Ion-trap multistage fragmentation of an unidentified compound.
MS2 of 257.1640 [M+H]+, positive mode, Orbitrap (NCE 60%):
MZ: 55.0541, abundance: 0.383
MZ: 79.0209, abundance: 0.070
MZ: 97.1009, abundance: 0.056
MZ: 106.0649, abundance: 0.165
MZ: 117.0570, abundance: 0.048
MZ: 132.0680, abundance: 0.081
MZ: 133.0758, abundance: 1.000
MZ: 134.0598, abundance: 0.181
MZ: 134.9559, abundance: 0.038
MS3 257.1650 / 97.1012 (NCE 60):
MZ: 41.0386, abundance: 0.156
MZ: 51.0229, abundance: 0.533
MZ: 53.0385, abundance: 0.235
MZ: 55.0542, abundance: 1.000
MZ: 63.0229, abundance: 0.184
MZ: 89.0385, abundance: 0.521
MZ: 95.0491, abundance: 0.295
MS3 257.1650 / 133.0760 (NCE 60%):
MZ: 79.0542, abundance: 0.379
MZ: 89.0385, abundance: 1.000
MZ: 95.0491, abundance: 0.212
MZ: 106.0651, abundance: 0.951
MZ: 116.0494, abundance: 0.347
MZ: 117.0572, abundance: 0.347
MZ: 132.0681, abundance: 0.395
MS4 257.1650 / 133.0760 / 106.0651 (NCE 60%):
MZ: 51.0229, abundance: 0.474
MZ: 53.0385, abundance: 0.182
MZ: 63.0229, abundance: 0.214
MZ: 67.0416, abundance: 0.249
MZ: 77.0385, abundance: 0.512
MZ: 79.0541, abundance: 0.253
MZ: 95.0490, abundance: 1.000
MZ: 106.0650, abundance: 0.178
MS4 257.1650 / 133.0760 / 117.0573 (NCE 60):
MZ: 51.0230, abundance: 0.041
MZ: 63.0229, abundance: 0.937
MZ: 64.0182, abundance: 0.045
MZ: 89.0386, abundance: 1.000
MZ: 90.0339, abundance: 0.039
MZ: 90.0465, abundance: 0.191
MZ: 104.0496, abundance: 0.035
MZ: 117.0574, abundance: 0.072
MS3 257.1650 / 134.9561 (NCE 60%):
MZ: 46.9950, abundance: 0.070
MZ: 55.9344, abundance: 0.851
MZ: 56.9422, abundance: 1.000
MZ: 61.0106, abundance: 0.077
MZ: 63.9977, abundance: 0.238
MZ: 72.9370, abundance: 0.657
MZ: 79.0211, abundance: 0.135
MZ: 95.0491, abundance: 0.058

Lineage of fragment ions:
C16H21N2O+, minus C9H8N2O gives C7H13+
C16H21N2O+, minus C8H12O gives C8H9N2+, minus CHN gives C7H8N+
C16H21N2O+, minus C8H12O gives C8H9N2+, minus H2N gives C8H7N+
Question: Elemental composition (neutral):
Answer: C16H20N2O
Question: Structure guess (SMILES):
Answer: O=C(CC1CCCCC1)Nc1cccc2[nH]ccc12
